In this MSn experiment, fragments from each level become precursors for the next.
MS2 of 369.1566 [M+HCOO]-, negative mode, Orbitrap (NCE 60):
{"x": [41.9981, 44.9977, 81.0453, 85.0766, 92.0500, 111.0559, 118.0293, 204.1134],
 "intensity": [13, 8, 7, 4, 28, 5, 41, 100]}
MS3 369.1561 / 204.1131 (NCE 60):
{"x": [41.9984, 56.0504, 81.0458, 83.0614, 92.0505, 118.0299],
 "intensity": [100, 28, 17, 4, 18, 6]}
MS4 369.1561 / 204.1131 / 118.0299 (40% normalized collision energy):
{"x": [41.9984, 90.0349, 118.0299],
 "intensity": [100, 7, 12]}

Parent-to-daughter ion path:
C19H21N4O4-, minus C8H7NO3 gives C11H14N3O-, minus C4H10N2 gives C7H4NO-
- Which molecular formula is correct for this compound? C18H20N4O2
- Exam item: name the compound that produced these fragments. 1,4-Piperazinedicarboxanilide
- Give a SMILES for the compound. O=C(Nc1ccccc1)N1CCN(C(=O)Nc2ccccc2)CC1
